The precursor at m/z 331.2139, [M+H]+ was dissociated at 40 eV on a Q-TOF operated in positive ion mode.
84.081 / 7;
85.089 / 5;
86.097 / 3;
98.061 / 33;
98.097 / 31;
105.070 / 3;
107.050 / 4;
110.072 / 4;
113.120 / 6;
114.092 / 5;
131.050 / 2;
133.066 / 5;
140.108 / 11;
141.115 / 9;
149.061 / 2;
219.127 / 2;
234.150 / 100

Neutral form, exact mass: 330.2056. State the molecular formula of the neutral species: C18H26N4O2. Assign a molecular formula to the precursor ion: C18H27N4O2+. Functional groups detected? tertiary amine, benzene ring, morpholine. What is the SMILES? c1nc(CN2CC(COc3ccccc3)OC(C)(C)C2)n(CC)n1.
